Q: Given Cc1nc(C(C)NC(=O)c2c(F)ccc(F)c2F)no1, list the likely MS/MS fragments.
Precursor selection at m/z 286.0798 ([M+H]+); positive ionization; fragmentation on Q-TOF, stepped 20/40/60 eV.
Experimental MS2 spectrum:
mz,intensity
244.070,21
202.048,104
159.007,999
131.011,230
111.056,39
81.015,71
CCS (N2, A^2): 156.1
